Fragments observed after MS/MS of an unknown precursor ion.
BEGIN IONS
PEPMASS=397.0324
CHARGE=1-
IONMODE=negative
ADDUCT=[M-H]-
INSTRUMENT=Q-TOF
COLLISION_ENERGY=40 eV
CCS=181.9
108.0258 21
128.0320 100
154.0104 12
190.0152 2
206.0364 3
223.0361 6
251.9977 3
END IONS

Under [M-H]-, neutral M equals 397.0324 + 1.0073 = 398.0397 Da.
252 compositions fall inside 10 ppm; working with C18H14Cl2F2N2O2 (-0.9 ppm; RDBE 11).
Identify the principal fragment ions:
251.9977 C12H8Cl2NO-, loss of C6H5F2NO
154.0104 C7H2F2NO-, loss of C11H11Cl2NO
128.0320 C6H4F2N-, loss of C12H9Cl2NO2
108.0258 C6H3FN-, loss of C12H10Cl2FNO2
ID: O=C(Nc1cc(F)ccc1F)C1CCCN1C(=O)c1cc(Cl)ccc1Cl  FORMULA: C18H14Cl2F2N2O2
